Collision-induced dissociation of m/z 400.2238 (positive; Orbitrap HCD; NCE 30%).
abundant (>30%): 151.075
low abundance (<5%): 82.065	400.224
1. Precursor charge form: [M+H]+
2. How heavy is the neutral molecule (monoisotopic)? 399.2158
3. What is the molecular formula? C22H29N3O4
4. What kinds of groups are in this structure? amide, methoxy, tertiary amine, benzene ring, pyridine, piperidine
5. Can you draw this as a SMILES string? Cc1cc(C)c(C(=O)NC2CCN(Cc3ccc(OC)c(OC)c3)CC2)c(=O)[nH]1
6. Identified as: EiM08-38956
